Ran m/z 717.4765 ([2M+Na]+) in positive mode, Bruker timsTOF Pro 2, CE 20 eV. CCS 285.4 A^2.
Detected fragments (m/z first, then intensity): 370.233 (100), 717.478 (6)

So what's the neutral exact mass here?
347.2434
Composition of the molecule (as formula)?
C17H29N7O
Fragment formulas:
370.233 C17H29N7NaO+
